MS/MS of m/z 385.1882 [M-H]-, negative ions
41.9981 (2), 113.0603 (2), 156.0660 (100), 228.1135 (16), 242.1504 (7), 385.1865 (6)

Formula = C20H26N4O4
Smiles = CCC(C)C(NC(=O)N1CCN(C(=O)c2cc3ccccc3[nH]2)CC1)C(=O)O
Instrument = Orbitrap ID-X
Collision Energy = NCE 20
